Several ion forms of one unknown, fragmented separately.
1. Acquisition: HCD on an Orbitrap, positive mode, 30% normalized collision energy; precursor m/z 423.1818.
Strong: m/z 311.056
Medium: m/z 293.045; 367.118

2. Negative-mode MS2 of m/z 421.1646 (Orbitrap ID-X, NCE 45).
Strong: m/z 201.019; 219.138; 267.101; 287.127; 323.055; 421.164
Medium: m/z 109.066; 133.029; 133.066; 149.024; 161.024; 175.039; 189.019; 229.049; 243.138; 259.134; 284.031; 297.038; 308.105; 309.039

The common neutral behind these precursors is 422.1745 from 423.1818 as [M+H]+; 422.1719 from 421.1646 as [M-H]-.
1. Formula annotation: C25H26O6
2. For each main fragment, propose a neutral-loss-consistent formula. from the [M+H]+ precursor, 367.118 C21H19O6+, 311.056 C17H11O6+, 293.045 C17H9O5+
3. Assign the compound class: Isoflavans
4. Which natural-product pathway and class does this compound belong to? Shikimates and Phenylpropanoids > Isoflavonoids
5. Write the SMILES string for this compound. CC(C)=CCc1c(O)c(CC=C(C)C)c2occ(-c3ccc(O)cc3O)c(=O)c2c1O
6. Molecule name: 8-prenylluteone
7. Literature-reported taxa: Erythrina sigmoidea, Erythrina senegalensis, Erythrina vogelii and 1 more
